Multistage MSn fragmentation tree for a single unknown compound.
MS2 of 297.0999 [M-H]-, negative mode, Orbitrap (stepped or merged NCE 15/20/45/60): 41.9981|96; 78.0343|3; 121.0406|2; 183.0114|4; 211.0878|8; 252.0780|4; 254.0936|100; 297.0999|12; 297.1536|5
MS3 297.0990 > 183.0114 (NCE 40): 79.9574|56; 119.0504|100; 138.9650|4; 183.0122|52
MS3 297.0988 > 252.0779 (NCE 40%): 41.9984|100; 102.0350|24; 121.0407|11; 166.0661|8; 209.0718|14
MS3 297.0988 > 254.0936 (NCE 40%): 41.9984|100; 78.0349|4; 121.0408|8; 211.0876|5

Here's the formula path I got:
C15H13N4O3- -(CH3NO)-> C14H10N3O2-
C15H13N4O3- -(CHNO)-> C14H12N3O2-
- Which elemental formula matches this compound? C15H14N4O3
- Predicted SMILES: NC(=O)c1cccc(C(=O)NC(C(N)=O)c2ccccc2)n1
- Known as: N2-[carbamoyl(phenyl)methyl]pyridine-2,6-dicarboxamide
